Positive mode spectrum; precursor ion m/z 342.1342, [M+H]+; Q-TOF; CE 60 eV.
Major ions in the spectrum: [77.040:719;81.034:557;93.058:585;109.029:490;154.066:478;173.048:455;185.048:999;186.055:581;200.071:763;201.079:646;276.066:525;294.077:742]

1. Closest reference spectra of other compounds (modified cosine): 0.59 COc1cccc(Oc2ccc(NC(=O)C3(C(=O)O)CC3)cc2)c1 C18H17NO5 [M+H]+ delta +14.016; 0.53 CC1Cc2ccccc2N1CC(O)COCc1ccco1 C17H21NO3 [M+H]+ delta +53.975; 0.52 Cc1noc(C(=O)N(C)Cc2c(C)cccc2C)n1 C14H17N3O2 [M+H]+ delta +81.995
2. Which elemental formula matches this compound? C19H19NO5
3. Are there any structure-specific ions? 77.040 = phenyl
4. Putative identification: rac-(1R,2S)-1-{[4-(2-methoxyphenoxy)phenyl]carbamoyl}-2-methylcyclopropane-1-carboxylic acid
5. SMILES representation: COc1ccccc1Oc1ccc(NC(=O)C2(C(=O)O)CC2C)cc1
